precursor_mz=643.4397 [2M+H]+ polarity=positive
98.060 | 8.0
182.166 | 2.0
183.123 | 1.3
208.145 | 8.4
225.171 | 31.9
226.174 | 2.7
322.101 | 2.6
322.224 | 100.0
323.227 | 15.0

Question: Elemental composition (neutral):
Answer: C16H27N5O2
Question: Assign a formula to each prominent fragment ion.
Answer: 322.224 C16H28N5O2+; 225.171 C11H21N4O+; 208.145 C11H18N3O+; 98.060 C5H8NO+
Question: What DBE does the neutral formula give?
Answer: 6
Question: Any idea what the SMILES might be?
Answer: CC(C)Cn1ncc(NC(=O)NC2CC(=O)N(C)C2)c1C(C)C
Question: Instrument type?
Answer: Bruker timsTOF Pro 2
Question: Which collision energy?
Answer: 40 eV
Question: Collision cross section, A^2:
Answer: 258.0
